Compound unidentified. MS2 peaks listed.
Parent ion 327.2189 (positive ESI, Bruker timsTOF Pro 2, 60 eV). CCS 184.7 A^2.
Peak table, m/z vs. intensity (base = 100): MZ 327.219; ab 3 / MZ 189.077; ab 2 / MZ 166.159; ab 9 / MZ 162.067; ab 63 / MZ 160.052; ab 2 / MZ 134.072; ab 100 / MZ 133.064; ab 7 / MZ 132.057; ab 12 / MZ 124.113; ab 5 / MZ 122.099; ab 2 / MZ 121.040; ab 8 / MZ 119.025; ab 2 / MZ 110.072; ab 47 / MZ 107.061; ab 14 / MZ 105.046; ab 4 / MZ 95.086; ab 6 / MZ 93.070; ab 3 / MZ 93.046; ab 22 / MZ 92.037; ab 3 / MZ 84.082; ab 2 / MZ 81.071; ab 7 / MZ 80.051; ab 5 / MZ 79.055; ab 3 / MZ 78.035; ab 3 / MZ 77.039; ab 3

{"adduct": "[M+H]+", "formula": "C19H26N4O", "smiles": "Cc1nnc2ccc(C(=O)N3CCC(C)C4(CCCCC4)C3)cn12"}
